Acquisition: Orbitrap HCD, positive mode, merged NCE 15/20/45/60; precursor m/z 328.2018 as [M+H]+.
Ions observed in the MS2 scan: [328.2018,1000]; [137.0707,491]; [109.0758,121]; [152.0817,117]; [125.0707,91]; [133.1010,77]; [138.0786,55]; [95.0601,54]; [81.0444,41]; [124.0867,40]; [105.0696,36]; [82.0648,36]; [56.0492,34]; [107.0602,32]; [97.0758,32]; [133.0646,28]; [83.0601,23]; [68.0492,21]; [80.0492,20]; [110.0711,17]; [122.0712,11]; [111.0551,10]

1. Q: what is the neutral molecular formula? C19H25N3O2
2. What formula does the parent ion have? C19H26N3O2+
3. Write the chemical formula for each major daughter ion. 152.0817 C7H10N3O+; 137.0707 C7H9N2O+; 109.0758 C6H9N2+
4. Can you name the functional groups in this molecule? amide; benzene ring; imidazole
5. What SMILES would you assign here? CC(C)c1ccc(CCC(=O)NCc2cnc3n2CCOC3)cc1
